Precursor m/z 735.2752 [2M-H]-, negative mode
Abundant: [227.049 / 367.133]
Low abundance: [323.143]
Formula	C17H24N2O5S
Fragments	227.049 C9H11N2O3S-
Smiles	CN(C)C(=O)c1cccc(S(=O)(=O)NCC2CCC(C(=O)O)CC2)c1
Instrument	Bruker timsTOF Pro 2
Collision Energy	60 eV
Ccs	255.3
